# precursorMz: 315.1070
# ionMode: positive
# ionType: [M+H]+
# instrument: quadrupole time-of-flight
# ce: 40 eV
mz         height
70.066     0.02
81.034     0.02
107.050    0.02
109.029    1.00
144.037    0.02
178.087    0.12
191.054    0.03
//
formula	C13H13F3N4O2
smiles	Cc1ccoc1C(=O)N1CCn2c(nnc2C(F)(F)F)C1C
